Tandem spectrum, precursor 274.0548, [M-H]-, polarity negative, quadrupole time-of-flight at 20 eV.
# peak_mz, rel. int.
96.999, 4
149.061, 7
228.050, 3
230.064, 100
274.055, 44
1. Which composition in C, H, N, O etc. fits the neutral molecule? C14H13NO3S
2. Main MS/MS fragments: 230.064 C13H12NOS-; 228.050 C13H10NOS-; 96.999 C4H3NS-
3. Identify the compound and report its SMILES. CCc1ccc(C(=O)Nc2sccc2C(=O)O)cc1
4. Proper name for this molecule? 2-(4-ethylbenzamido)thiophene-3-carboxylic acid
